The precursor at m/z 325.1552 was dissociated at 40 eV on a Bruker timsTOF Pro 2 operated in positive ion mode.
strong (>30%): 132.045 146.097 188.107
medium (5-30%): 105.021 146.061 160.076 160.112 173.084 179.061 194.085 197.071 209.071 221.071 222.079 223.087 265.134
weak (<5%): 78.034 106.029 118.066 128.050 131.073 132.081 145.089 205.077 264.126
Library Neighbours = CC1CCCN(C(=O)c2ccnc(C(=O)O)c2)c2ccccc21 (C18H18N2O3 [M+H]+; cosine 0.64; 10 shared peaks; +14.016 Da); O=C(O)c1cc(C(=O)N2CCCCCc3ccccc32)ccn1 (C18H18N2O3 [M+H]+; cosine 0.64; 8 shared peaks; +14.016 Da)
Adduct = [M+H]+
Neutral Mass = 324.1474
Formula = C19H20N2O3
Fragments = 265.134 C17H17N2O+, 209.071 C13H9N2O+, 188.107 C12H14NO+, 179.061 C12H7N2+, 160.112 C11H14N+, 146.097 C10H12N+, 146.061 C9H8NO+, 132.045 C8H6NO+
Smiles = COC(=O)c1ccc(C(=O)N2CC(C(C)C)c3ccccc32)cn1
